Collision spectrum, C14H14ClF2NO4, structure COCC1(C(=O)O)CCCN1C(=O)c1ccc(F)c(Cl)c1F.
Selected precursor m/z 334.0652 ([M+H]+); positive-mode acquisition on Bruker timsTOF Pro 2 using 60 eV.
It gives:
[174.9765] 100 (C7H2ClF2O+)
[146.9816] 78 (C6H2ClF2+)
[96.9845] 13
[112.0127] 9 (C6H2F2+)
[82.0656] 5 (C5H8N+)
[160.9975] 4
[114.0925] 2 (C6H12NO+)
Ion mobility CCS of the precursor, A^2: 165.9
